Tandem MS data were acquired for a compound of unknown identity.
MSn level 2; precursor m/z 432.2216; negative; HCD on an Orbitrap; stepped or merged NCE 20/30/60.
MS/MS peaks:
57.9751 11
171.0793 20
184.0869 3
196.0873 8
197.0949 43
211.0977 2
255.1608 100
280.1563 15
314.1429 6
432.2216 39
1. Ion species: [M-H]-
2. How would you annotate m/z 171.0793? C10H9N3-
3. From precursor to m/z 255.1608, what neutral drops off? C10H11NS
4. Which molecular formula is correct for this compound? C25H31N5S
5. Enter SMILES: Cc1cccc(CCNC(=S)Nc2ccc3nc(N4CCN(C)CC4)cc(C)c3c2)c1
6. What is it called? 3-[4-METHYL-2-(4-METHYLPIPERAZIN-1-YL)QUINOLIN-6-YL]-1-[2-(3-METHYLPHENYL)ETHYL]THIOUREA
